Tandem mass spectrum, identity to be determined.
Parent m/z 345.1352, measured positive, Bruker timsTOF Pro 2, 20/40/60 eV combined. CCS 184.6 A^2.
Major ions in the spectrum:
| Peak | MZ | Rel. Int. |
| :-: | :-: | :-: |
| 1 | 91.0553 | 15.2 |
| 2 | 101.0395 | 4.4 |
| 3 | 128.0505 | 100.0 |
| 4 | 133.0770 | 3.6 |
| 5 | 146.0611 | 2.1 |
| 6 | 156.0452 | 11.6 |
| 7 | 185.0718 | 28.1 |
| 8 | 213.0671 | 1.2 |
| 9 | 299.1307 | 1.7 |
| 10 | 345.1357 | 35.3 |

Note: [M+H]+ assumed; M = 345.1352 - 1.0073 = 344.1279 Da.
Elemental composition C20H16N4O2 (+1.7 ppm, RDBE 15), picked from 74 formulas within 10 ppm.
Explaining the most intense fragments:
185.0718 C11H9N2O+, loss of C9H8N2O
156.0452 C10H6NO+, loss of C10H11N3O
133.0770 C8H9N2+, loss of C12H8N2O2
128.0505 C9H6N+, loss of C11H11N3O2
91.0553 C7H7+, loss of C13H10N4O2; benzyl/tropylium
Best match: N-[(3-benzyl-1,2,4-oxadiazol-5-yl)methyl]quinoline-2-carboxamide (C20H16N4O2), SMILES O=C(NCc1nc(Cc2ccccc2)no1)c1ccc2ccccc2n1
